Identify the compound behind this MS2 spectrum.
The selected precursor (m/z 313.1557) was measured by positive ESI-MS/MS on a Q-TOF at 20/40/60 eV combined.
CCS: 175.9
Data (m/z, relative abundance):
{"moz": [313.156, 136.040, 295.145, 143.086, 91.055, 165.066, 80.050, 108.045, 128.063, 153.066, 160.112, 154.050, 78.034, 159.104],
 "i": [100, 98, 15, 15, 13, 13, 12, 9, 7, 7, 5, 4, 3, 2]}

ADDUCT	[M+H]+
FORMULA	C18H20N2O3
SMILES	O=C(c1coc(C2CC2)n1)N1CCC(CO)(c2ccccc2)C1
